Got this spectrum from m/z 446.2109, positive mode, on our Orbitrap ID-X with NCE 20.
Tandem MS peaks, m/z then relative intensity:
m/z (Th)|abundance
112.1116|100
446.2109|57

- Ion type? [M+H]+
- Candidate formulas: C17H30F3N3O7 (+0.1 ppm), C23H31N3O4S (+0.2 ppm), C20H35ClF3NO2S (+1.6 ppm), C24H24FN7O (+2.2 ppm), C20H32FN3O5S (-2.4 ppm); 70 CHNOPSFCl formulas within 5 ppm
- Neutral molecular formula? C23H31N3O4S
- Formula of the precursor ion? C23H32N3O4S+
- Which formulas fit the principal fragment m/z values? 112.1116 C7H14N+
- Which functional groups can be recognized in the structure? ester, amide, methoxy, tertiary amine, pyridine, piperidine, thiophene
- Identify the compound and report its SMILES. COC(=O)c1sc2nc(C)c3c(c2c1NC(=O)CN1CCC(C)CC1)CC(C)(C)OC3
